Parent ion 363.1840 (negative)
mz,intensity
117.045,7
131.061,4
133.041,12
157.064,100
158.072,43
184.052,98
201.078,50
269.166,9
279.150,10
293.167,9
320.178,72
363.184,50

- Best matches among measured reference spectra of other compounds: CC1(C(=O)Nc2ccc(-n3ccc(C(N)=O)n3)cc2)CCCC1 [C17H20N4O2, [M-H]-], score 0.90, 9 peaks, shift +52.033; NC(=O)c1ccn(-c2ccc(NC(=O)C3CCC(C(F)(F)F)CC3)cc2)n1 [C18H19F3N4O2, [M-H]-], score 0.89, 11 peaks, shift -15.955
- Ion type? [M-H]-
- Possible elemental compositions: C13H28F4N4OS (-2.0 ppm), C21H24N4O2 (+3.7 ppm), C17H30ClFN2O3 (-4.5 ppm), C16H24F4N4O (+7.3 ppm); 45 CHNOPSFCl formulas within 10 ppm
- What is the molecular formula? C21H24N4O2
- Which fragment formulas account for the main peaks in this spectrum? 320.178 C20H22N3O-; 201.078 C10H9N4O-; 184.052 C10H6N3O-
- Assigned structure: c1cc(C(N)=O)nn1-c1ccc(NC(=O)C2C3CC4CC(C3)CC2C4)cc1
- Proper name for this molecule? 1-[4-(adamantane-2-amido)phenyl]-1H-pyrazole-3-carboxamide
- MS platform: Bruker timsTOF Pro 2
- Collision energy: 60 eV
- Collision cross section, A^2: 201.3
